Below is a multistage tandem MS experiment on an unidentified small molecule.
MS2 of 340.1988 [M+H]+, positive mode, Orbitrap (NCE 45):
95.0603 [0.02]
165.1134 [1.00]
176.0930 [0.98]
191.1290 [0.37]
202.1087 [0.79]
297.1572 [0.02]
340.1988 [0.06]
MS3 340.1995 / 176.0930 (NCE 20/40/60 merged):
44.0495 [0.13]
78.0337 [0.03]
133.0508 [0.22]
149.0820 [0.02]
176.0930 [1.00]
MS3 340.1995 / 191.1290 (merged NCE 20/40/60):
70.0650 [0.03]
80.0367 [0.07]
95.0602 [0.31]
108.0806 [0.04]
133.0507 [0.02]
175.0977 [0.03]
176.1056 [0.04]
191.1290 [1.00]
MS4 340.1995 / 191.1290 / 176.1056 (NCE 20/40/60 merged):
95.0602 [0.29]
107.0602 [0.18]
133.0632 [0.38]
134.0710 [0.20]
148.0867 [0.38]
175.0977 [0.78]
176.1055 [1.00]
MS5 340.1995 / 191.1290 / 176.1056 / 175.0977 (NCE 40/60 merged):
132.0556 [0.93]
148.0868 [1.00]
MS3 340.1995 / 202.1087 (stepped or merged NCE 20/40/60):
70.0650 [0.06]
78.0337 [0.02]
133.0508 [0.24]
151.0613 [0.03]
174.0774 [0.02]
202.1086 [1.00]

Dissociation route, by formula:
C16H22N9+, minus C8H12N4 gives C8H10N5+
C16H22N9+, minus C6H7N5 gives C10H15N4+, minus CH3 gives C9H12N4+, minus H gives C9H11N4+
C16H22N9+, minus C6H10N4 gives C10H12N5+
Formula	C16H21N9
Smiles	n1(C)ncc2c(N3CCN(c4cc(N(C)C)ncn4)CC3)ncnc21
